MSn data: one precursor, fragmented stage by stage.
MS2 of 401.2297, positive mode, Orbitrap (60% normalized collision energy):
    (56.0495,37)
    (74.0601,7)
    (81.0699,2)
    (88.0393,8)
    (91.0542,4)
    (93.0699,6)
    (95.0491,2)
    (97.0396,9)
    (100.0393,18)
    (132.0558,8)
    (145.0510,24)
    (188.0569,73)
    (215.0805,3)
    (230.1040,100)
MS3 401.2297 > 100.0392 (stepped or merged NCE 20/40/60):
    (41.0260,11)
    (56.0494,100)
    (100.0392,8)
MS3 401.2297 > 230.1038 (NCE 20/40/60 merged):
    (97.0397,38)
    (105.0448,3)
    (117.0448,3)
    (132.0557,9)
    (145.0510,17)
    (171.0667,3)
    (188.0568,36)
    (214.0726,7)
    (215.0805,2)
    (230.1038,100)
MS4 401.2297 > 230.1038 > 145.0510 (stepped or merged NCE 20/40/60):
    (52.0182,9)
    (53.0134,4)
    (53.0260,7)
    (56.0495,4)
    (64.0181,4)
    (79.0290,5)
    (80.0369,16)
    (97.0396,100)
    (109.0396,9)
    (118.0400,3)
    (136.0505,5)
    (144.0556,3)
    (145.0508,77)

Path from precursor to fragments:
C20H29N6O3+ -(C16H23N5O)-> C4H6NO2+
C20H29N6O3+ -(C9H17NO2)-> C11H12N5O+ -(C4H7NO)-> C7H5N4+
Q: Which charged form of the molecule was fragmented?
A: [M+H]+
Q: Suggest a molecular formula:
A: C20H28N6O3
Q: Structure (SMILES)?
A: CC(C)c1cc(NC(=O)N2CCOC3(CCOCC3)CC2)n(-c2ncccn2)n1
